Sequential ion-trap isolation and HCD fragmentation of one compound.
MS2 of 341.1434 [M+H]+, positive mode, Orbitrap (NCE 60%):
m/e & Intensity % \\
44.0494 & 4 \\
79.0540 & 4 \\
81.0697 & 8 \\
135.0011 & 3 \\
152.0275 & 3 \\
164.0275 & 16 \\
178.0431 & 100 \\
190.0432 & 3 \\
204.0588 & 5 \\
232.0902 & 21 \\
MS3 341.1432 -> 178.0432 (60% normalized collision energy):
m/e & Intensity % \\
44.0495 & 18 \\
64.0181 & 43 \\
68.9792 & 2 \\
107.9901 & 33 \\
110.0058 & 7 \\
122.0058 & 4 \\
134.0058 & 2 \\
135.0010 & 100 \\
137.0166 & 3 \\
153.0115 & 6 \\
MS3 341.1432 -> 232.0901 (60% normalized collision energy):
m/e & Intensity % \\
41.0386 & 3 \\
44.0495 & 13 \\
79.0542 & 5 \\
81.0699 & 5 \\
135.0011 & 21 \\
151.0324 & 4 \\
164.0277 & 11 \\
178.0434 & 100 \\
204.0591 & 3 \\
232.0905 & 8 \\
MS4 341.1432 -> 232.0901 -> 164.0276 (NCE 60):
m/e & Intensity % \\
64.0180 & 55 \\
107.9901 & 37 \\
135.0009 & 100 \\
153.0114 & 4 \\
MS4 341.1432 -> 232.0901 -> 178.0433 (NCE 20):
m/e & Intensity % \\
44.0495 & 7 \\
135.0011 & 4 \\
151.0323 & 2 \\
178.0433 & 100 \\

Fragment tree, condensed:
C18H21N4OS+ -(C10H13NO)-> C8H8N3S+
C18H21N4OS+ -(C6H7NO)-> C12H14N3S+ -(C5H8)-> C7H6N3S+
C18H21N4OS+ -(C6H7NO)-> C12H14N3S+ -(C4H6)-> C8H8N3S+
1. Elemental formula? C18H20N4OS
2. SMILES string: Cc1cccc(OCC2CCCN(c3ncnc4ccsc34)C2)n1
